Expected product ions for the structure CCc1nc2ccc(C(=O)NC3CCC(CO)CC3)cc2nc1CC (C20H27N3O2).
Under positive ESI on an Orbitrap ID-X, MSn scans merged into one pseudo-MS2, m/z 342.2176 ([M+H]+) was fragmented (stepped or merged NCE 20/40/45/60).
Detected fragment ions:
m/z	RelativeIntensity [%]	label
95.0854	12	C7H11+
130.0651	8
155.0603	13	C10H7N2+
156.0681	10	C10H8N2+
157.0760	9	C10H9N2+
169.0761	14	C11H9N2+
170.0839	15	C11H10N2+
171.0917	19	C11H11N2+
172.0996	16	C11H12N2+
185.1074	22	C12H13N2+
187.1230	57	C12H15N2+
213.1023	100	C13H13N2O+
214.0976	13	C12H12N3O+
215.1055	11
230.1289	51	C13H16N3O+
342.2176	39	C20H28N3O2+
